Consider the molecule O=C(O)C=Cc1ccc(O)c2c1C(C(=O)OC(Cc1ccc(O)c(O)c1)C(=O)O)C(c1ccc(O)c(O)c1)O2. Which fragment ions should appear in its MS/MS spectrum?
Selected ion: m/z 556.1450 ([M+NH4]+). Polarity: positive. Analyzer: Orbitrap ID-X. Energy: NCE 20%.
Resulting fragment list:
strong (>30%): 341.066
medium (5-30%): 297.076 181.050 295.061
weak (<5%): 313.071 279.065 253.049 269.081 323.055
